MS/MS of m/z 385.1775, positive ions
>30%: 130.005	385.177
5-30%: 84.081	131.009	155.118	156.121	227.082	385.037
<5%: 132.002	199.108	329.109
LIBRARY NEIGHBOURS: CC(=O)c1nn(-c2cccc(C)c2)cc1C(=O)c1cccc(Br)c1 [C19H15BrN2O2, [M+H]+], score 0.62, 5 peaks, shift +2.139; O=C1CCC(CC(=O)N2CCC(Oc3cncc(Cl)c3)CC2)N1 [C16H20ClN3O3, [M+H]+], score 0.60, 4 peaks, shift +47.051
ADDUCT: [M+H]+
FORMULA: C22H20N6O
RDBE: 16
SMILES: c1(Nc2cc(-n3ccnc3)nc(C)n2)ccc(NC(=O)Cc2ccccc2)cc1
INSTRUMENT: Orbitrap ID-X
COLLISION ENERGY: NCE 20%
